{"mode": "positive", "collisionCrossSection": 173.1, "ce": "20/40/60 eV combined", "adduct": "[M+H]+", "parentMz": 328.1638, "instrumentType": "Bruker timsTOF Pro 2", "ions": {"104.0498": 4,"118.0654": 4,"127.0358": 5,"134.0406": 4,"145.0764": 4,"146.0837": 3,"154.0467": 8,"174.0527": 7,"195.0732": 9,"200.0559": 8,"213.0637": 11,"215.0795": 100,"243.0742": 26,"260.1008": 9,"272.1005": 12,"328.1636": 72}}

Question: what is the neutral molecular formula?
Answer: C16H20F3N3O
Question: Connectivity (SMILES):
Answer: C1CC(C)(C)N1C(=O)C1CCc2nc(C)nc(C(F)(F)F)c2C1
